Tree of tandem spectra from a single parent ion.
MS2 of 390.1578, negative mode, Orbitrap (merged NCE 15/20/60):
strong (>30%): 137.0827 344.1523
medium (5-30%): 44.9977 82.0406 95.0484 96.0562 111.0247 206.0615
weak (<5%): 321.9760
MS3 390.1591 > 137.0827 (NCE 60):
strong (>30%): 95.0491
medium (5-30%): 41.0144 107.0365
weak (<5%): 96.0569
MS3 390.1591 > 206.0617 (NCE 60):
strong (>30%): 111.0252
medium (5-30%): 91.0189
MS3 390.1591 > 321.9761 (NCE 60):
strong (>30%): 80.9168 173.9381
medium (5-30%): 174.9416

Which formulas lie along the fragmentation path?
C18H21FN5O4- -(C12H12FNO4)-> C6H9N4-
Q: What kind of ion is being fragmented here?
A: [M+HCOO]-
Q: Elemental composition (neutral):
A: C17H20FN5O2
Q: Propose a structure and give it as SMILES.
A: Cc1nc2n(n1)CCN(C(=O)NC1CCCOc3cc(F)ccc31)C2
